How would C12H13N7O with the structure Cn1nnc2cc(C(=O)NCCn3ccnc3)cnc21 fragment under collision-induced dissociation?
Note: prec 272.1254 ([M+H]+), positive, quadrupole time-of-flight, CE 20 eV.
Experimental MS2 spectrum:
+++ [30-100%]: [176.0825, 204.0885 [C9H10N5O+]]
++ [5-30%]: [69.0451 [C3H5N2+], 133.0403, 272.1254 [C12H14N7O+]]
